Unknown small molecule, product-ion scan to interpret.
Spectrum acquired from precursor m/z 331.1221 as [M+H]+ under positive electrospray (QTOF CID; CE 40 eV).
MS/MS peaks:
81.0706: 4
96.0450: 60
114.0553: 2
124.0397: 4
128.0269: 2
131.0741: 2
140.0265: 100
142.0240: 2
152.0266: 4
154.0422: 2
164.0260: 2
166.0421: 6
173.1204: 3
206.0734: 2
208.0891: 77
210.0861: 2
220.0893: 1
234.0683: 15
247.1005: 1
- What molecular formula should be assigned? C18H19ClN2O2
- Best-matching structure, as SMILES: c1(C)cc(CC(=O)N2CC3(CCCC3)c3cccc(Cl)c32)no1
